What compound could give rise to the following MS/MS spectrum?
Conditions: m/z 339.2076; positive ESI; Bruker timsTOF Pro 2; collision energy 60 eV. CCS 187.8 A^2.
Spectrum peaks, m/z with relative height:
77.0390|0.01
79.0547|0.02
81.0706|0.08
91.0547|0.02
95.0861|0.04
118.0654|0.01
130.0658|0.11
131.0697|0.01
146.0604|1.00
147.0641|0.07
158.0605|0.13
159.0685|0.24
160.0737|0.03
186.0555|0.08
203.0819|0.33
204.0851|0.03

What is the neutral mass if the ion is [M+H]+? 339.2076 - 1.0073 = 338.2003 Da.
Only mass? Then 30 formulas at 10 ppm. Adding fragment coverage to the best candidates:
C21H26N2O2 +2.6 ppm, 93%
C16H27ClN6 +5.2 ppm, 89%
C14H23FN8O +7.2 ppm, 75%
Given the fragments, C21H26N2O2 is the most plausible formula (+2.6 ppm; RDBE 10).
MS2 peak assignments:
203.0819 C11H11N2O2+, loss of C10H16
186.0555 C11H8NO2+, loss of C10H19N
159.0685 C10H9NO+, loss of C11H18NO
158.0605 C10H8NO+, loss of C11H19NO
146.0604 C9H8NO+, loss of C12H19NO
130.0658 C9H8N+, loss of C12H19NO2
95.0861 C7H11+, loss of C14H16N2O2
81.0706 C6H9+, loss of C15H18N2O2
With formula C21H26N2O2, the structure that explains the spectrum is CC1(C)C2CCC1(C)C(NC(=O)Cn1ccc(=O)c3ccccc31)C2.
